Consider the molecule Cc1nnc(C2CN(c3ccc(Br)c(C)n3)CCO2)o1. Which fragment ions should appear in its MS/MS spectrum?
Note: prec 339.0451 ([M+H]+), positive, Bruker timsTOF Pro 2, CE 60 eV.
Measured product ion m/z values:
tall (> 30 %): 213.0025 [C8H10BrN2+],198.9868 [C7H8BrN2+],169.9606 [C6H5BrN+],142.9492,133.0765 [C8H9N2+]. medium (5–30 %): 210.9874 [C8H8BrN2+],91.0421 [C6H5N+],90.0345 [C6H4N+].
